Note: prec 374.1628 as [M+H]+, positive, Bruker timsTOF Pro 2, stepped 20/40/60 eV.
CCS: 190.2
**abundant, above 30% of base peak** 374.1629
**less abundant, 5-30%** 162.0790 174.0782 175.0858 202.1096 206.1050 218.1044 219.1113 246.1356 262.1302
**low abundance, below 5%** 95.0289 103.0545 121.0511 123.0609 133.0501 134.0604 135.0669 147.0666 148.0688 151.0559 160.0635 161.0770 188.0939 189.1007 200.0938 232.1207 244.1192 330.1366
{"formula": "C18H20FN5O3", "groups": "alcohol; aniline nitrogen; benzene ring; morpholine; imidazole; pyrimidine; aryl fluoride", "smiles": "OC(COc1ccc(F)cc1)Cn1cnc2c(N3CCOCC3)ncnc21"}
